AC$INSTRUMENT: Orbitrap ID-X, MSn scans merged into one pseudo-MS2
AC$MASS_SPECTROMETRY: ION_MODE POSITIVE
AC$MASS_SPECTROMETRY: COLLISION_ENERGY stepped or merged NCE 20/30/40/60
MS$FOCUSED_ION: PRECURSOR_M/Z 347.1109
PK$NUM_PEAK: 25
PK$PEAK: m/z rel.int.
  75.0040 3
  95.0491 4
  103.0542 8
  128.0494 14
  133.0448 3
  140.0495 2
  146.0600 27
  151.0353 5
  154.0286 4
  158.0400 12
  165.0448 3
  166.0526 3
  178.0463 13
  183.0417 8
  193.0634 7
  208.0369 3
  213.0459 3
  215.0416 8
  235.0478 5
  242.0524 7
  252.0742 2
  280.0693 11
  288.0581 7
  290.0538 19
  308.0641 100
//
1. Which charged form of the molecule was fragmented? [M+H]+
2. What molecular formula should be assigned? C17H13F3N4O
3. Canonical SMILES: c1ccccc1-c1cc(C(F)(F)F)n2ncc(C(=O)NCC=C)c2n1
